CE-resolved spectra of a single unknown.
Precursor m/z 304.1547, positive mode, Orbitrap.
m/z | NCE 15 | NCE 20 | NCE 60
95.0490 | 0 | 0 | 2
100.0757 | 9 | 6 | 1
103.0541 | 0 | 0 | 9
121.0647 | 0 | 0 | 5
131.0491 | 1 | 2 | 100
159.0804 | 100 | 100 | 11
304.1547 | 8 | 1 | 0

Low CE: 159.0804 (C11H11O+) most intense. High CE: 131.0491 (C9H7O+) most intense.
- What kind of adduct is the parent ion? [M+H]+
- For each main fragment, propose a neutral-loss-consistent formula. 159.0804 C11H11O+; 131.0491 C9H7O+
- State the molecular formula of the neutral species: C17H21NO4
- 2D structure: c1cc(C(=O)NC2(C(=O)O)CCOCC2)ccc1C1CCC1
